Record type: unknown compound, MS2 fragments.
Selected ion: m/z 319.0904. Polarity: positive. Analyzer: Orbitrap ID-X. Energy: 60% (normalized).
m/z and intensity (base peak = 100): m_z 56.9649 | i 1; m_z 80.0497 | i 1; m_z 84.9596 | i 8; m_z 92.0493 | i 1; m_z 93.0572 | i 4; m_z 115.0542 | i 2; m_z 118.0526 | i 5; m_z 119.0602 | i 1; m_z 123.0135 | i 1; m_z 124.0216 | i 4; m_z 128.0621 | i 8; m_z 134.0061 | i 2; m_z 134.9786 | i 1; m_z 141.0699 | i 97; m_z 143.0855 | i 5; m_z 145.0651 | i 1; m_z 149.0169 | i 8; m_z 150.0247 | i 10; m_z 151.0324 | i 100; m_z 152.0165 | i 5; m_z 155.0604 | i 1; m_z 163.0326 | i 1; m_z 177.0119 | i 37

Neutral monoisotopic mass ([M+H]+): 319.0904 - 1.0073 = 318.0831 Da
Note: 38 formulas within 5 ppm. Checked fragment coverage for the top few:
C11H16ClFN6S +0.5 ppm, 95%
C19H14N2OS +1.4 ppm, 97%
C16H15FN2O2S -2.2 ppm, 97%
C9H12F2N8OS +2.6 ppm, 97%
Parsimony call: C19H14N2OS (+1.4 ppm, RDBE 14) beats C16H15FN2O2S, which covers the fragments equally but needs more heteroatom kinds.
Candidate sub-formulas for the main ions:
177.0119 C8H5N2OS+, loss of C11H10
151.0324 C7H7N2S+, loss of C12H8O
150.0247 C7H6N2S+, loss of C12H9O
141.0699 C11H9+, loss of C8H6N2OS
128.0621 C10H8+, loss of C9H7N2OS
Fragmentation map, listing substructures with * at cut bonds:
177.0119 *C(=O)Nc1ccc2scnc2c1
151.0324 *Nc1ccc2scnc2c1
150.0247 *Nc1ccc2scnc2c1
141.0699 *Cc1cccc2ccccc12
Formula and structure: C19H14N2OS; O=C(Cc1cccc2ccccc12)Nc1ccc2scnc2c1
